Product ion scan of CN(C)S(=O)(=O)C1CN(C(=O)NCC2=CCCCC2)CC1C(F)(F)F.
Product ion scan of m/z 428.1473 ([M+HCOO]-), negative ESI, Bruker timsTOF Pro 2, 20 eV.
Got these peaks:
108.012[95]
136.036[7]
165.106[2]
253.116[3]
273.122[36]
382.140[100]
428.147[50]
